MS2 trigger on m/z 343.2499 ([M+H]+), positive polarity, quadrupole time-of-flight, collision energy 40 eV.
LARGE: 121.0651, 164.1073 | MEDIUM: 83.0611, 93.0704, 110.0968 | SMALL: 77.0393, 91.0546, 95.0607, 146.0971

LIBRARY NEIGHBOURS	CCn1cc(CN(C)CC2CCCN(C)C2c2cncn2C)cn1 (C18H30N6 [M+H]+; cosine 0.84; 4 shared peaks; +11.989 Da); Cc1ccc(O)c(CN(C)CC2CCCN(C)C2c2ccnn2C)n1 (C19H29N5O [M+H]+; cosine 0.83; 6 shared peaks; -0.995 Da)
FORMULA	C20H30N4O
DIAGNOSTIC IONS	91.0546 = benzyl/tropylium, 77.0393 = phenyl
RDBE	8
SMILES	n1(C)cncc1C1C(CN(C)Cc2ccc(CO)cc2)CCCN1C
